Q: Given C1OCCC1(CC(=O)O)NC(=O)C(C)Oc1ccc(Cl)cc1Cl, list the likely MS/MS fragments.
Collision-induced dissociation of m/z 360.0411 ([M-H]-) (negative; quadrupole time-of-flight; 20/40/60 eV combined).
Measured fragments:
peaks <- data.frame(mz = c(124.9796, 159.9727, 160.9568, 198.0770, 231.9946, 360.0422),
  intensity = c(7, 28, 100, 3, 16, 83),
  annotation = c("C6H2ClO-", NA, "C6H3Cl2O-", "C9H12NO4-", "C9H8Cl2NO2-", "C15H16Cl2NO5-"))
Collision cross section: 181.5
